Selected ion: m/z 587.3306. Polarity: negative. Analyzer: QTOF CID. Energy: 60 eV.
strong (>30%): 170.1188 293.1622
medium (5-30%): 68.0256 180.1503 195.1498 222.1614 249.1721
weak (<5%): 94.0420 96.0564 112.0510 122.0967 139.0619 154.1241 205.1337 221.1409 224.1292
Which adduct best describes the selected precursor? [2M-H]-
MolecularFormula: C14H22N4O3
Identify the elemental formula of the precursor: C28H43N8O6-
functional_groups: carboxylic acid; amide
Exam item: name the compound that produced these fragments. 3-cyclohexyl-2-[2-(1H-1,2,4-triazol-1-yl)propanamido]propanoic acid
SMILES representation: CC(C(=O)NC(CC1CCCCC1)C(=O)O)n1cncn1
